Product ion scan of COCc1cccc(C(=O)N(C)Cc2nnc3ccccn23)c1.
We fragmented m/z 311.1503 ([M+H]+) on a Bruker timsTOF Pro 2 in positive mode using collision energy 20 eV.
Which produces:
132.056[100](C7H6N3+) 149.060[60](C9H9O2+) 236.083[18](C14H10N3O+) 243.114[4] 268.108[2] 279.125[7](C16H15N4O+) 311.151[42](C17H19N4O2+)
